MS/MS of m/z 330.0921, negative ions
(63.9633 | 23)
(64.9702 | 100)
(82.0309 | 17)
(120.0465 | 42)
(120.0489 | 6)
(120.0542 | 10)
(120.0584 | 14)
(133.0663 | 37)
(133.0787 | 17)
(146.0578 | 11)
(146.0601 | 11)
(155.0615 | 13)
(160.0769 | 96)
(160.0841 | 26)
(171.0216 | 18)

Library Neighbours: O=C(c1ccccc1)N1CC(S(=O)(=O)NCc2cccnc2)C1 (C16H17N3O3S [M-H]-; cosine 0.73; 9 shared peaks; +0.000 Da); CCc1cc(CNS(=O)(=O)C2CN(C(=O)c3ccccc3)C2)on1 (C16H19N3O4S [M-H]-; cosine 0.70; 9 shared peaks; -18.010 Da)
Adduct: [M-H]-
Neutral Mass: 331.0991
Formula: C16H17N3O3S
Precursor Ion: C16H16N3O3S-
Fragments: 160.0769 C10H10NO-, 120.0465 C7H6NO-, 64.9702 HO2S-
Smiles: O=C(c1ccccc1)N1CC(S(=O)(=O)NCc2ccccn2)C1
Instrument: Bruker timsTOF Pro 2
Collision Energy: 40 eV
Ccs: 181.8
